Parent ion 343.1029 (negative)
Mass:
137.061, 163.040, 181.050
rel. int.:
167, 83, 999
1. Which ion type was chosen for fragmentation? [M-H]-
2. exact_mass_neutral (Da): 344.1107
3. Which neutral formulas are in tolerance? C15H19F2N2O3P (+0.1 ppm), C15H20O9 (-1.6 ppm), C12H17F5N4S (+2.2 ppm); 42 CHNOPSFCl formulas within 5 ppm
4. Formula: C15H20O9
5. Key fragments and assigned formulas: 181.050 C9H9O4-; 163.040 C9H7O3-; 137.061 C8H9O2-
6. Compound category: Organic oxygen compounds > Organooxygen compounds > Carbohydrates and carbohydrate conjugates
7. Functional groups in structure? carboxylic acid, phenol, alcohol, glycoside, benzene ring
8. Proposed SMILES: O=C(O)CCc1cccc(O)c1OC1OC(CO)C(O)C(O)C1O
9. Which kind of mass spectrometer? Orbitrap ID-X
10. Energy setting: NCE 30%
